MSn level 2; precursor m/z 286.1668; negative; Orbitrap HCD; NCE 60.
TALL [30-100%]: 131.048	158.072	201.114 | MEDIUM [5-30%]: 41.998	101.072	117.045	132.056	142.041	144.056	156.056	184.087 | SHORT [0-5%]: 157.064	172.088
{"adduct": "[M-H]-", "formula": "C15H21N5O", "smiles": "c1cc(N2CCN(C(=O)CN(C)C)CC2)c2nc[nH]c2c1"}
